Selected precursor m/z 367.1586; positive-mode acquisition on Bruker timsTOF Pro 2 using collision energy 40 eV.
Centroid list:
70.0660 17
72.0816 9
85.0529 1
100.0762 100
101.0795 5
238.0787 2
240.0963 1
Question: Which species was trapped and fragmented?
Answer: [M+H]+
Question: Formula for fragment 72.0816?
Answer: C4H10N+
Question: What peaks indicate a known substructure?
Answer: 100.0762 = methylene-morpholinium
Question: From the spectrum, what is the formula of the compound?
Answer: C17H20F2N4O3
Question: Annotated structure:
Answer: CN1CCOC(c2nc(-c3cc(F)c(N4CCOCC4)c(F)c3)no2)C1
Question: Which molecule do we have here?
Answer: 2-{3-[3,5-difluoro-4-(morpholin-4-yl)phenyl]-1,2,4-oxadiazol-5-yl}-4-methylmorpholine
